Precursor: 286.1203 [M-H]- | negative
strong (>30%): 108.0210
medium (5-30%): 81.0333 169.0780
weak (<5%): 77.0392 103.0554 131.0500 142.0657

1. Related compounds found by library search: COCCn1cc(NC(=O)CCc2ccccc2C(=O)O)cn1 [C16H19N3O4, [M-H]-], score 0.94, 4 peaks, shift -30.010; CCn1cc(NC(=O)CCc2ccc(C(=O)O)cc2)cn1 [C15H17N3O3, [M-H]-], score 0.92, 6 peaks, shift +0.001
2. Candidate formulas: C15H17N3O3 (+2.0 ppm), C12H21ClF3NO (+4.2 ppm), C15H20ClF2N (+8.2 ppm); 28 CHNOPSFCl formulas within 10 ppm
3. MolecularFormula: C15H17N3O3
4. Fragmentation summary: 108.0210 C4H2N3O-, 103.0554 C8H7-
5. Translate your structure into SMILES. CCn1cc(NC(=O)CCc2ccccc2C(=O)O)cn1
6. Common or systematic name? 2-{2-[(1-ethyl-1H-pyrazol-4-yl)carbamoyl]ethyl}benzoic acid
7. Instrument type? Bruker timsTOF Pro 2
8. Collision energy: 60 eV
9. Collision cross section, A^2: 170.6
